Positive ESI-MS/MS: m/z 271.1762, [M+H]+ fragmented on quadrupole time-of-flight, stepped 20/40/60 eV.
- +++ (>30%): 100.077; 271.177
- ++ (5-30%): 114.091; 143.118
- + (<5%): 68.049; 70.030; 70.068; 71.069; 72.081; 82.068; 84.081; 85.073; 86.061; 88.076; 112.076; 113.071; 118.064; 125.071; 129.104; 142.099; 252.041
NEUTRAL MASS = 270.1692
FORMULA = C12H22N4O3
PRECURSOR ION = C12H23N4O3+
FRAGMENTS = 143.118 C7H15N2O+; 114.091 C6H12NO+; 100.077 C5H10NO+
DIAGNOSTIC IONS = 100.077 = methylene-morpholinium
SMILES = CN1CCOC(CNCC(=O)N2CCNC(=O)C2)C1
NAME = 4-(2-{[(4-methylmorpholin-2-yl)methyl]amino}acetyl)piperazin-2-one
